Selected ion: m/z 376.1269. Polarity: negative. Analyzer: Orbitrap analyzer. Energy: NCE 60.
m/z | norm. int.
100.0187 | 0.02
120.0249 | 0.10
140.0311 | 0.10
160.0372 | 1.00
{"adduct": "[M-H]-", "formula": "C19H18F3N3O2", "smiles": "O=C(NCC1CC(=O)N(c2ccccc2)C1)Nc1ccccc1C(F)(F)F"}
